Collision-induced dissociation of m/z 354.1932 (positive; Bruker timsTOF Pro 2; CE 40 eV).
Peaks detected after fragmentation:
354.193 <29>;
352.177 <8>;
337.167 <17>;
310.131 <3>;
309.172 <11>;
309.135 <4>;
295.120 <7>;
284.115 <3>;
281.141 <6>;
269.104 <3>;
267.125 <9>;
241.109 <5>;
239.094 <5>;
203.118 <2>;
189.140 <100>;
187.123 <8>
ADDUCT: [M+H]+
FORMULA: C19H23N5O2
SMILES: CC1CCN(c2ccc(CNC(=O)c3ccc(C(N)=O)nc3)cn2)CC1
